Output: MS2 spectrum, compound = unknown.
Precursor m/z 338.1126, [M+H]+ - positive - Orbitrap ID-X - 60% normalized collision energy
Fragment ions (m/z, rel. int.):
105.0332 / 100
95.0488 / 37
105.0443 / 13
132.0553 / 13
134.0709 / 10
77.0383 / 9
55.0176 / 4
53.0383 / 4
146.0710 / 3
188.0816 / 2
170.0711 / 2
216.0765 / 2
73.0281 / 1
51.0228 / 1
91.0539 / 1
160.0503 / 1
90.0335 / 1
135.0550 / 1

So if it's [M+H]+, the molecule itself is 338.1126 - 1.0073 = 337.1053 Da.
Candidate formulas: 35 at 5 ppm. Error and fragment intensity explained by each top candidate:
C13H16ClN7O2 -0.2 ppm, 100%
C12H16N7O3P +0.3 ppm, 100%
C11H12FN9O3 +1.8 ppm, 100%
C18H15N3O4 -2.8 ppm, 100%
Equal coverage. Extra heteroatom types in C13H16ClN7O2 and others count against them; C18H15N3O4 stands (-2.8 ppm, RDBE 13).
Fragment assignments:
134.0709 C7H8N3+, loss of C11H8O4
132.0553 C7H6N3+, loss of C11H10O4
105.0332 C7H5O+, loss of C11H11N3O3; benzoyl
77.0383 C6H5+, loss of C12H11N3O4; phenyl
55.0176 C3H3O+, loss of C15H13N3O3
Substructures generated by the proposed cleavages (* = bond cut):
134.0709 *Nc1ccc2c(cnn2*)c1
132.0553 *Nc1ccc2c(cnn2*)c1
105.0332 *C(=O)c1ccccc1
77.0383 *c1ccccc1
Compound: c12ccc(NC(=O)CCC(=O)O)cc1cnn2C(=O)c1ccccc1; Formula: C18H15N3O4
